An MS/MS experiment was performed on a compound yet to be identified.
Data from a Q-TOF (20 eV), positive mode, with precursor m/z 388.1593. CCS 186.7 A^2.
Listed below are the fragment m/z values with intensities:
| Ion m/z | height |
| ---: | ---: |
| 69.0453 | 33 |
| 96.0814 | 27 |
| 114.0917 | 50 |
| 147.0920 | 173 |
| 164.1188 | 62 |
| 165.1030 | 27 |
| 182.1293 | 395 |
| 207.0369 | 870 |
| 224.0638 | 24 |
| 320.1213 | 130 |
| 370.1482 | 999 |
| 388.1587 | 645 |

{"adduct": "[M+H]+", "neutral_mass": "387.1507", "precursor_ion": "C19H20F2N5O2+", "fragments": "370.1482 C19H18F2N5O+, 320.1213 C16H16F2N3O2+, 207.0369 C10H5F2N2O+, 182.1293 C9H16N3O+, 147.0920 C9H11N2+", "neutral_losses": "H2O (water) to 370.1482", "formula": "C19H19F2N5O2", "rdbe": "12", "groups": "amide; alcohol; benzene ring; pyrazole; aryl fluoride", "smiles": "O=C(NC1CC(Cn2cccn2)CC1O)c1c[nH]nc1-c1c(F)cccc1F"}
